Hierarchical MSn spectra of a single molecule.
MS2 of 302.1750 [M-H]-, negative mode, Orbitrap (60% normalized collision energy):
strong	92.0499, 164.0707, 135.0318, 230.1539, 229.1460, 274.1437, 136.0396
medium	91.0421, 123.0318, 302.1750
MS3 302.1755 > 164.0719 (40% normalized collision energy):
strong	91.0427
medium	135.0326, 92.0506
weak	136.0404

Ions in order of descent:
C18H24NO3- -(C9H14O)-> C9H10NO2-
1. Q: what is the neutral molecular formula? C18H25NO3
2. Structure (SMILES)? C1CCCCC1CCC(=O)Nc1ccc(C(=O)OCC)cc1
